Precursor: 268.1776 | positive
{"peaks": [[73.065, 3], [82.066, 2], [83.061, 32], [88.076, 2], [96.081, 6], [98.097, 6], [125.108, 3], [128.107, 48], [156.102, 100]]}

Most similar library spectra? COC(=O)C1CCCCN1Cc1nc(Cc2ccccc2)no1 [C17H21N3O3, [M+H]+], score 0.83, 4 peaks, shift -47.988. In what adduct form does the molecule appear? [M+H]+. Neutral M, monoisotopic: 267.1695. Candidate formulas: C12H21N5O2 (+3.0 ppm), C10H26N3O3P (-3.2 ppm), C11H26ClN3O2 (-3.9 ppm), C9H25N5O2S (-9.6 ppm); 7 CHNOPSFCl formulas within 10 ppm. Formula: C12H21N5O2. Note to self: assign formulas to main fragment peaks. 156.102 C8H14NO2+, 128.107 C7H14NO+, 98.097 C6H12N+, 96.081 C6H10N+. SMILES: COC(=O)C(C)N(Cc1nnnn1C(C)C)C1CC1. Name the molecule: methyl 2-[cyclopropyl({[1-(propan-2-yl)-1H-1,2,3,4-tetrazol-5-yl]methyl})amino]propanoate. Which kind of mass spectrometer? Bruker timsTOF Pro 2. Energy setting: 20/40/60 eV combined. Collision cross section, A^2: 161.2.
